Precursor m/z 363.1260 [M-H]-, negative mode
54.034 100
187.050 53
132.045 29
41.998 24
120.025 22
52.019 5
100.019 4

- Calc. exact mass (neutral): 364.1336
- Top-ranked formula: C20H17FN4O2
- Assign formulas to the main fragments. 100.019 C7H2N-, 54.034 C3H4N-, 52.019 C3H2N-, 41.998 CNO-
- Diagnostic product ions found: 41.998 = cyanate
- Hydrogen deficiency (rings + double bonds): 14
- Compound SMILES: Cn1nc(-c2ccc(F)cc2)cc1C(=O)Nc1ccc2c(c1)C(=O)NCC2
- Instrument: Orbitrap ID-X
- CE: NCE 60%
